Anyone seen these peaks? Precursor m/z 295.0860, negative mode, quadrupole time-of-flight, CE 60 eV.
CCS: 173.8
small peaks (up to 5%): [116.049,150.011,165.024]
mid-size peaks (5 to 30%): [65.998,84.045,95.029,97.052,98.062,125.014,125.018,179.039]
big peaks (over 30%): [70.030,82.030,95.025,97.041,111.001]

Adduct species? [M-H]-. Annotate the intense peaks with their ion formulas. 111.001 C6H4Cl-, 97.041 C4H5N2O-, 95.025 C4H3N2O-. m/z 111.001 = C6H4Cl-. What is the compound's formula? C14H17ClN2O3. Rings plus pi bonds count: 7. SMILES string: O=C(O)CCN1CCN(Cc2ccc(Cl)cc2)C(=O)C1.
